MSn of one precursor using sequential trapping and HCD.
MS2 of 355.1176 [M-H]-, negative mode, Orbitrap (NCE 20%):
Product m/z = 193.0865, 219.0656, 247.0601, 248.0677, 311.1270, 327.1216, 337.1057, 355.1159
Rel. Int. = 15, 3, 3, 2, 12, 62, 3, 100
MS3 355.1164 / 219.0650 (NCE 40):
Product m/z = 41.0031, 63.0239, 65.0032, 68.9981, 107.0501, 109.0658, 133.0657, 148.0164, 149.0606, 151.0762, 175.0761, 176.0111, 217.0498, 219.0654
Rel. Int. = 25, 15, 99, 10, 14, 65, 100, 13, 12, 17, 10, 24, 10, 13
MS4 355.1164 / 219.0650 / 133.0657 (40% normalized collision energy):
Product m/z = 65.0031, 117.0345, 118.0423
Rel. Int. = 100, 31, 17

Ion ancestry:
C20H19O6-, minus C8H8O2 gives C12H11O4-, minus C3H2O3 gives C9H9O-
Question: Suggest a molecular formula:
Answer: C20H20O6
Question: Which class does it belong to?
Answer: Flavans
Question: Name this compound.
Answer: (2S,3S)-3,5,7-Trihydroxy-2-(4-hydroxyphenyl)-8-(3-methylbut-2-enyl)-2,3-dihydrochromen-4-one
Question: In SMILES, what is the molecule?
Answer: CC(C)=CCc1c(O)cc(O)c2c1OC(c1ccc(O)cc1)C(O)C2=O
